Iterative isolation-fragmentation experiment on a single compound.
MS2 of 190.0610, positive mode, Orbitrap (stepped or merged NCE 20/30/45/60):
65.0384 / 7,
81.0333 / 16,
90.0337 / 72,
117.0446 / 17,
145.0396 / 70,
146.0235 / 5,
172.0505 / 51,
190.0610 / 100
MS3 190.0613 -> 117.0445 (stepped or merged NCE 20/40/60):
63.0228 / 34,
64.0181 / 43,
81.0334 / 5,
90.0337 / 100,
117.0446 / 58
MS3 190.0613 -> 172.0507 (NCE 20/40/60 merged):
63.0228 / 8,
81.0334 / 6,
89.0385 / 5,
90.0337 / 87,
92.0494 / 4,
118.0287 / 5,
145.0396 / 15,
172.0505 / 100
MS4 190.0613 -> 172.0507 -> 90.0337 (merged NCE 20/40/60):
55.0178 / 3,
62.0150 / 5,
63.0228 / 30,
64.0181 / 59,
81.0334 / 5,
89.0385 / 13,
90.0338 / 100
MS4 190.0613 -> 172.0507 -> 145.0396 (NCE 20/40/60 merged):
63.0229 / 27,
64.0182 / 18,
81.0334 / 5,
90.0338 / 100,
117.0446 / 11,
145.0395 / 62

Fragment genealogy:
C9H8N3O2+ -(H2O)-> C9H6N3O+ -(CHN)-> C8H5N2O+
{"adduct": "[M+H]+", "formula": "C9H7N3O2", "smiles": "O=C(O)c1ccccc1-n1cncn1"}
